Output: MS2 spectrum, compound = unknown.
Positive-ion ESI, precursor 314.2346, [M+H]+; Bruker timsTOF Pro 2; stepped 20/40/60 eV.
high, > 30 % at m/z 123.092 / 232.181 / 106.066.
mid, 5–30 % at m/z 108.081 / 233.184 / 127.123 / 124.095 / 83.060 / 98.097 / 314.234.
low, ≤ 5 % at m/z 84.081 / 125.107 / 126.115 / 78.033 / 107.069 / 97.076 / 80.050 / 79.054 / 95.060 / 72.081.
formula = C18H27N5
smiles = CCC(c1nccn1C)N1CCN(C(C)c2cccnc2)CC1
